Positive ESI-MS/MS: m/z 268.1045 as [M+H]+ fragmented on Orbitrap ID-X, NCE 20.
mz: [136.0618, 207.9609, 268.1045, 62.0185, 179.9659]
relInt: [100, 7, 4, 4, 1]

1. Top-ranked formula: C10H13N5O4
2. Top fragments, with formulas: 136.0618 C5H6N5+
3. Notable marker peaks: 136.0618 = protonated adenine
4. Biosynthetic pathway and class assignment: Carbohydrates > Nucleosides > Purine nucleos(t)ides
5. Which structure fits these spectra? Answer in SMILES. Nc1ncnc2c1ncn2C1OC(CO)C(O)C1O
6. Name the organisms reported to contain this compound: Crocus sativus, Ophiocordyceps sinensis, Panax ginseng, Isatis tinctoria, among others
